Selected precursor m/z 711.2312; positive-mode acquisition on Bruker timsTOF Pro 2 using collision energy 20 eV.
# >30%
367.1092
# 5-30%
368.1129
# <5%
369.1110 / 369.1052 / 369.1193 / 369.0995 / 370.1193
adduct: [2M+Na]+
formula: C18H20N2O3S
